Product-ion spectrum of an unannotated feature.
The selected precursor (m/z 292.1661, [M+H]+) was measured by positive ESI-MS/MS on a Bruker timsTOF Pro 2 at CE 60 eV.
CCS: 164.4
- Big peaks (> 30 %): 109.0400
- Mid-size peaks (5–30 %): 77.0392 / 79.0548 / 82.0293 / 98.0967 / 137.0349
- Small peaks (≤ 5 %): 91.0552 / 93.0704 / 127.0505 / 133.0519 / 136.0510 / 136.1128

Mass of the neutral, [M+H]+ basis: 292.1661 - 1.0073 = 291.1588 Da
Of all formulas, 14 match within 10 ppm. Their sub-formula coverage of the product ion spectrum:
C15H21N3O3 +1.8 ppm, 100%
C9H22N7O2P +5.4 ppm, 95%
C8H18FN9O2 +7.1 ppm, 96%
Best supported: C15H21N3O3, mass error +1.8 ppm, RDBE 7.
Working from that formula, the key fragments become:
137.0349 C6H5N2O2+, loss of C9H17NO
109.0400 C5H5N2O+, loss of C10H17NO2
98.0967 C6H12N+, loss of C9H10N2O3
91.0552 C7H7+, loss of C8H15N3O3
82.0293 C4H4NO+, loss of C11H18N2O2
79.0548 C6H7+, loss of C9H15N3O3
77.0392 C6H5+, loss of C9H17N3O3
Bond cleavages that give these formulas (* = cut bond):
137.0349 *C(=O)c1ncc(OC)cn1
109.0400 *c1ncc(OC)cn1
79.0548 *C1CCCCC1*
Formula C15H21N3O3 - structure COc1cnc(C(=O)N2CCC(O)C3CCCCC32)nc1.
